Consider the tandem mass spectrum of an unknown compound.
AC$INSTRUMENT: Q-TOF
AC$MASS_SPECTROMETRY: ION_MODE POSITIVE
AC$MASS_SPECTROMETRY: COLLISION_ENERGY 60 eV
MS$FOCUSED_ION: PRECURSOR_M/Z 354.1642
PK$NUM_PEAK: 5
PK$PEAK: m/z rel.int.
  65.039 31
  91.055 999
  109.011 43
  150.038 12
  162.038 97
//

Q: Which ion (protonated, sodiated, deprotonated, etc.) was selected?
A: [M+H]+
Q: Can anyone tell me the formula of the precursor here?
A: C20H24N3OS+
Q: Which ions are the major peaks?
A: 162.038 C9H8NS+; 91.055 C7H7+
Q: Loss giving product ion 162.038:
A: C11H16N2O
Q: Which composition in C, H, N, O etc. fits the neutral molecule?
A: C20H23N3OS
Q: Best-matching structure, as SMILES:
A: C(=O)(CN(CC)Cc1ccccc1)NCCc1nc2ccccc2s1
